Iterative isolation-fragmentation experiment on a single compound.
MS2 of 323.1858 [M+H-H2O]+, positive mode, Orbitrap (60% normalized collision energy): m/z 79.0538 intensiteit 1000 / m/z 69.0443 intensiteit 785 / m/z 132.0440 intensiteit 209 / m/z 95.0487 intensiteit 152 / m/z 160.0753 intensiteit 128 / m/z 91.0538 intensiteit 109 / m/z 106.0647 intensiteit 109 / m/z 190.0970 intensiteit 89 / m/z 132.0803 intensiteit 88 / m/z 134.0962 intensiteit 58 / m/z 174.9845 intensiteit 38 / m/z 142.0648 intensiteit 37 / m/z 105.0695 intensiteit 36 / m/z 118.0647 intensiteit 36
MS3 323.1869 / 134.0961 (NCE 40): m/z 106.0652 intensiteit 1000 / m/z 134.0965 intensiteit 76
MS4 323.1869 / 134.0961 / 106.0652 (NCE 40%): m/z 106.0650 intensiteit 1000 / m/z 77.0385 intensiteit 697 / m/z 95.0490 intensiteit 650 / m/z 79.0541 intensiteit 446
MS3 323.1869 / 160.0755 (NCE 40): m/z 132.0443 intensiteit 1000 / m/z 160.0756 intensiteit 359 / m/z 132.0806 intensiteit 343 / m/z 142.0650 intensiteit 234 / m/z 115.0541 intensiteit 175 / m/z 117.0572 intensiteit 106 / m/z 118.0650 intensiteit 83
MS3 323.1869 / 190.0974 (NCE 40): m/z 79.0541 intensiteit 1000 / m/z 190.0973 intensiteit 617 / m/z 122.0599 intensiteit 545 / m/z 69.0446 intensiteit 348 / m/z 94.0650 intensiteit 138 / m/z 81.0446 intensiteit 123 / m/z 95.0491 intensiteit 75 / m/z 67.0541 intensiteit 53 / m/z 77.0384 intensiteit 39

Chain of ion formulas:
C19H23N4O+, minus C10H11N3O gives C9H12N+, minus C2H4 gives C7H8N+
C19H23N4O+, minus C9H13N3 gives C10H10NO+
C19H23N4O+, minus C9H11N gives C10H12N3O+
- Formula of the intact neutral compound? C19H24N4O2
- Structure, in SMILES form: O=C(NC1CC(Cn2cccn2)CC1O)N1CCCc2ccccc21
